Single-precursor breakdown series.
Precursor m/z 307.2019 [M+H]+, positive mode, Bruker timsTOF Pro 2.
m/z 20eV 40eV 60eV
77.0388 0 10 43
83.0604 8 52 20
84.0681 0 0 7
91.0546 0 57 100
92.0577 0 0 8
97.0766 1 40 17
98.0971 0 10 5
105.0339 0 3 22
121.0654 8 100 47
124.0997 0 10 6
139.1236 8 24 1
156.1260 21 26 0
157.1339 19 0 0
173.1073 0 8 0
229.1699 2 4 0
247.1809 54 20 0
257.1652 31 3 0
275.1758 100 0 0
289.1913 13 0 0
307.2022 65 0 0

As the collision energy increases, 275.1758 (C16H23N2O2+) gives way to 91.0546 (C7H7+) as the dominant ion.
- Annotate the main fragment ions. 289.1913 C17H25N2O2+, 275.1758 C16H23N2O2+, 257.1652 C16H21N2O+, 247.1809 C15H23N2O+, 157.1339 C8H17N2O+, 156.1260 C8H16N2O+, 139.1236 C8H15N2+, 121.0654 C8H9O+
- Write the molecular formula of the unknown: C17H26N2O3
- Resolved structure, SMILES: COC(C(=O)N1CCN(CC(C)(C)O)CC1)c1ccccc1
